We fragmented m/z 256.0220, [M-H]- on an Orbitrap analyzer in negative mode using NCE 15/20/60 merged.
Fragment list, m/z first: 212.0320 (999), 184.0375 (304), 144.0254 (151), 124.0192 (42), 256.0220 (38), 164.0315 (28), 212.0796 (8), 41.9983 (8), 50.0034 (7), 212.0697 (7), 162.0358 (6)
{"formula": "C11H6F3NO3", "smiles": "O=C(O)c1ncoc1-c1cccc(C(F)(F)F)c1"}
